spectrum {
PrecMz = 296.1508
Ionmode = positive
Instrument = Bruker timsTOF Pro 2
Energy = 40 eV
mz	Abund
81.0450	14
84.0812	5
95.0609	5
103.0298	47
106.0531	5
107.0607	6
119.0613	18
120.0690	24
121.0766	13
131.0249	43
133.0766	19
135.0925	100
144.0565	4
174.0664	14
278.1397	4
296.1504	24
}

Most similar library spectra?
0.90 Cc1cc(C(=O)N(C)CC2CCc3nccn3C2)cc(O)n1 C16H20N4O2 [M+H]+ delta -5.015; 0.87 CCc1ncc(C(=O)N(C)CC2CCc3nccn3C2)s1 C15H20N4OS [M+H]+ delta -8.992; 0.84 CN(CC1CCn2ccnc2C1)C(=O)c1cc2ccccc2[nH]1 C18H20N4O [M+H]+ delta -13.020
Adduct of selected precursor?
[M+H]+
Neutral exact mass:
295.1433
Formula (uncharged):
C16H17N5O
Identify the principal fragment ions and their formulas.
174.0664 C9H8N3O+; 135.0925 C8H11N2+; 133.0766 C8H9N2+; 131.0249 C7H3N2O+; 120.0690 C7H8N2+; 119.0613 C7H7N2+; 103.0298 C6H3N2+; 81.0450 C4H5N2+
Write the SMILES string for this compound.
CN(CC1CCc2nccn2C1)C(=O)c1ccc(C#N)cn1
